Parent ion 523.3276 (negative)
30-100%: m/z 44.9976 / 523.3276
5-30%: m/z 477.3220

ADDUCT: [M+HCOO]-
NEUTRAL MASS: 478.3294
FORMULA: C28H46O6
FRAGMENTS: 477.3220 C28H45O6-
SMILES: CC(C)C(C)CC(O)C(C)(O)C1CCC2(O)C3=CC(=O)C4CC(O)C(O)CC4(C)C3CCC12C
MAIN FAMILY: Polyporaceae
INSTRUMENT: Orbitrap ID-X
COLLISION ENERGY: NCE 20%
